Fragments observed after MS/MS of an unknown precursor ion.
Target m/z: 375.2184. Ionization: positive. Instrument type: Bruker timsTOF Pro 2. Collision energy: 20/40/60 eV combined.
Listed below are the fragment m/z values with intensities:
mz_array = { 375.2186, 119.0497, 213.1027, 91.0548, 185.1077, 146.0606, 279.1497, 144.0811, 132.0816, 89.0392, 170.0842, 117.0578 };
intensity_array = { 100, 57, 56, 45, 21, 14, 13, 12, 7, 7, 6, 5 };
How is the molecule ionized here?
[M+H]+
Chemical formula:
C23H26N4O
Common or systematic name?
(3S,4R)-1-{3-[(3,5-dimethyl-1H-pyrazol-1-yl)methyl]benzoyl}-4-phenylpyrrolidin-3-amine
Structure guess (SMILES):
Cc1cc(C)n(Cc2cccc(C(=O)N3CC(N)C(c4ccccc4)C3)c2)n1
